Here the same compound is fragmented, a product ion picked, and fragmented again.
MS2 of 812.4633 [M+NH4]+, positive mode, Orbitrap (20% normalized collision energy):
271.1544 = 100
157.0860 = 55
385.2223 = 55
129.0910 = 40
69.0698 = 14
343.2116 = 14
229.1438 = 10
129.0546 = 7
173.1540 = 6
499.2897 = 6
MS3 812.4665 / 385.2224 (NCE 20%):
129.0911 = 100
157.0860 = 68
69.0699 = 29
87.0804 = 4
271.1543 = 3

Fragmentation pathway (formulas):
C38H70NO17+, minus C18H37NO10 gives C20H33O7+
What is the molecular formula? C38H66O17
Compound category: Carboxylic acids and derivatives / Hexacarboxylic acids and derivatives
Q: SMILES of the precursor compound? O=C(OC(C(=O)OC(C(=O)OC(C(=O)OCC(O)C(O)C(O)C(O)CO)C(C)CC)C(C)CC)C(C)CC)C(OC(=O)C(OC(C)=O)C(C)CC)C(C)CC
